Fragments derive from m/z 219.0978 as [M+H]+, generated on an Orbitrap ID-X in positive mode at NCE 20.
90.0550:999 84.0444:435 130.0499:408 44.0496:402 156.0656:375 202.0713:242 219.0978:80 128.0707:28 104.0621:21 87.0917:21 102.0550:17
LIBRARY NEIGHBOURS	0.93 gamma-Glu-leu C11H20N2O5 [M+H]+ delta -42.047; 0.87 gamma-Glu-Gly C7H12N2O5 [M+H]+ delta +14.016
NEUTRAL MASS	218.0903
FORMULA	C8H14N2O5
PRECURSOR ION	C8H15N2O5+
NAME	Gamma-Glutamylalanine
SMILES	CC(NC(=O)CCC(N)C(=O)O)C(=O)O
